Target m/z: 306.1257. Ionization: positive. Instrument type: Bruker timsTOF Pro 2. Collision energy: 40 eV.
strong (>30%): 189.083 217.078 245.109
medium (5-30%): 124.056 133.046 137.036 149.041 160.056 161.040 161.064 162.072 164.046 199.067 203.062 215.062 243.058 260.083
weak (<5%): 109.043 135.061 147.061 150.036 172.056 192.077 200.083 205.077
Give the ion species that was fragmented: [M+H]+. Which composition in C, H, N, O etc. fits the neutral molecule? C15H16FN3O3. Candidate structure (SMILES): O=C1NC2=C(C(=O)N(CCCO)C2)C(c2cccc(F)c2)N1. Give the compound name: 4-(3-fluorophenyl)-6-(3-hydroxypropyl)-1H,2H,3H,4H,5H,6H,7H-pyrrolo[3,4-d]pyrimidine-2,5-dione.
